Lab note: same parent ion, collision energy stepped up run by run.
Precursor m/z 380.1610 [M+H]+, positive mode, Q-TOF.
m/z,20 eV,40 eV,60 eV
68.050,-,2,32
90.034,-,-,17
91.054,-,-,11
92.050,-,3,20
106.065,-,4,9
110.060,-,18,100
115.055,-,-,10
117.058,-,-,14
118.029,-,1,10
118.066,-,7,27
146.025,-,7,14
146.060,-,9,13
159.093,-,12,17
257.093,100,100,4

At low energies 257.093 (C14H13N2O3+) dominates the spectrum; 110.060 (C6H8NO+) does so at high energies.
1. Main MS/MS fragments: 257.093 C14H13N2O3+, 146.060 C9H8NO+, 146.025 C8H4NO2+, 118.066 C8H8N+, 118.029 C7H4NO+, 117.058 C8H7N+, 110.060 C6H8NO+, 92.050 C6H6N+
2. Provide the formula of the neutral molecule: C21H21N3O4
3. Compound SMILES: c1ccc(NC(=O)c2cccc(NC(=O)Cc3c(C)noc3C)c2)cc1OC
